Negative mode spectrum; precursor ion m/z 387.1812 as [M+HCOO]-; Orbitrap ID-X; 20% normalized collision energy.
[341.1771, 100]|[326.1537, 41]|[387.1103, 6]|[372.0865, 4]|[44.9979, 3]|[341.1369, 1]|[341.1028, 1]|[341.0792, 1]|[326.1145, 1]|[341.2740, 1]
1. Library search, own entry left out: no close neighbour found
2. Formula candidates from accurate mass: C21H26O4 (-0.3 ppm), C16H29F3O2S (-3.0 ppm), C12H20F2N10 (-3.1 ppm), C16H26F4O3 (+3.5 ppm), C14H23F5N4 (-3.8 ppm); 22 CHNOPSFCl formulas within 5 ppm
3. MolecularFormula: C21H26O4
4. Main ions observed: 341.1771 C21H25O4-, 326.1537 C20H22O4-, 44.9979 CHO2-
